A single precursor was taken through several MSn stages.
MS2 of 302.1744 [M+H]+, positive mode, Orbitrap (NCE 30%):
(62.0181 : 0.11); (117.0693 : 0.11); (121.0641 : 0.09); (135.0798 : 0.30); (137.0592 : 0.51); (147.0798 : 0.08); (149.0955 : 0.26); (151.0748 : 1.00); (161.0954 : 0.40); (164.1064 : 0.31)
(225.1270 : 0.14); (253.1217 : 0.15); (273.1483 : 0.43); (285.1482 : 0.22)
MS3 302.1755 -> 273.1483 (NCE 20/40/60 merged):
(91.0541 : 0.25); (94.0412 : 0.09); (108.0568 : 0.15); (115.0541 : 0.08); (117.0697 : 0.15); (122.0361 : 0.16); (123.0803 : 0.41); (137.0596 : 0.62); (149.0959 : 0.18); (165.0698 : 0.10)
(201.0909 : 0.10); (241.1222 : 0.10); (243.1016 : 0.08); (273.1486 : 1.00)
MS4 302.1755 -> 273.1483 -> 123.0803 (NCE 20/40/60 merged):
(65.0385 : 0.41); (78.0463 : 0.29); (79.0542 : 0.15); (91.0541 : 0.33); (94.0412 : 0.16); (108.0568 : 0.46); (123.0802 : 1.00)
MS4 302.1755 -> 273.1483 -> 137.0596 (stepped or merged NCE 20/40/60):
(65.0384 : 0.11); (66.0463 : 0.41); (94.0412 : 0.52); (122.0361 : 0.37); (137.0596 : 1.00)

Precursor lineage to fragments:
C18H24NO3+ -(CH3N)-> C17H21O3+ -(C9H10O2)-> C8H11O+
C18H24NO3+ -(CH3N)-> C17H21O3+ -(C9H12O)-> C8H9O2+
{"formula": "C18H23NO3", "smiles": "COC1=CCC2=C(CCNC2Cc2ccc(O)c(OC)c2)C1"}
